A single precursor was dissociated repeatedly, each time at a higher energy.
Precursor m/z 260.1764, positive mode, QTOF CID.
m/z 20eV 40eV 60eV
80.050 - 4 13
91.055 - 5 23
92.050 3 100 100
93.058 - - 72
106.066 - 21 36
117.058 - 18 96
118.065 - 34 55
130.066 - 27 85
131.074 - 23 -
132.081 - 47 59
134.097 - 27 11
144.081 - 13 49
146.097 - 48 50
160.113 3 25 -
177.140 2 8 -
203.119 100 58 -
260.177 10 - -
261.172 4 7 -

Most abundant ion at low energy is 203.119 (C12H15N2O+); at high energy it is 92.050 (C6H6N+).
Which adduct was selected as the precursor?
[M+H]+
Key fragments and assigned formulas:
203.119 C12H15N2O+; 160.113 C11H14N+; 146.097 C10H12N+; 144.081 C10H10N+; 134.097 C9H12N+; 132.081 C9H10N+; 131.074 C9H9N+; 130.066 C9H8N+
Molecular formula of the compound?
C15H21N3O
Write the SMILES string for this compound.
C=CCNC(=O)N1CCC(Cc2cccnc2)CC1
